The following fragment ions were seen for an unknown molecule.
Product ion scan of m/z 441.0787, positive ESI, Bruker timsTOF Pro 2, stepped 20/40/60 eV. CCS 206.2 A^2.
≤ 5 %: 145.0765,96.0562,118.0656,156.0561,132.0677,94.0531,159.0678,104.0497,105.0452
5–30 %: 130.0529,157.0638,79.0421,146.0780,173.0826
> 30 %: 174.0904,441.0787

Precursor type [M+H]+; M(neutral) = 441.0787 - 1.0073 = 440.0714 Da.
Taking C21H17ClN4O3S from the 354 candidates at 10 ppm (+1.0 ppm error, RDBE 15).
Formulas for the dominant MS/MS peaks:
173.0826 C9H9N4+, loss of C12H9ClO3S
96.0562 C4H6N3+, loss of C17H12ClNO3S
79.0421 C5H5N+, loss of C16H13ClN3O3S
Likely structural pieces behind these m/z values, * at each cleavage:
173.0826 *Nc1[nH]nc(-c2ccncc2)c1C
96.0562 *Nc1[nH]nc(*)c1C
79.0421 *c1ccncc1
Final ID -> Cc1c(-c2ccncc2)n[nH]c1NS(=O)(=O)c1ccc(Oc2cccc(Cl)c2)cc1 | C21H17ClN4O3S
